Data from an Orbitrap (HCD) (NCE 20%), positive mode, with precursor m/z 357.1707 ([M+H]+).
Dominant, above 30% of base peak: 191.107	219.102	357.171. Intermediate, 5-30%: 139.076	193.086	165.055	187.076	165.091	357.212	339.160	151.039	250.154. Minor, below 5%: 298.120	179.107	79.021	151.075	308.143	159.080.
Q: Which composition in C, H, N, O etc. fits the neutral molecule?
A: C21H24O5
Q: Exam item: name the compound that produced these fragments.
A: Carinatone
Q: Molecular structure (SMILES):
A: C=CCc1cc(OC)c(O)c(C(C)C(=O)c2ccc(OC)c(OC)c2)c1
